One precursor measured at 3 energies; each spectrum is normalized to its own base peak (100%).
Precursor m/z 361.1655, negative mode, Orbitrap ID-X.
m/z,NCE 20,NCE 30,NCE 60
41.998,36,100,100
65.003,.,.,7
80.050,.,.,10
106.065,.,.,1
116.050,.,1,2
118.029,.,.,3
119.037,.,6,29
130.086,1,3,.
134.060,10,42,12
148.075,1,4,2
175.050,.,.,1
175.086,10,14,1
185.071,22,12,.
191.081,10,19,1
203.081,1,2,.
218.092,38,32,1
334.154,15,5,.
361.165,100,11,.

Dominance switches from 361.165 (C21H21N4O2-) to 41.998 (CNO-) across the collision energy range.
Adduct: [M-H]-
Formula: C21H22N4O2
Smiles: Cc1noc2nc(C(C)C)cc(C(=O)NCCc3c[nH]c4ccccc34)c12
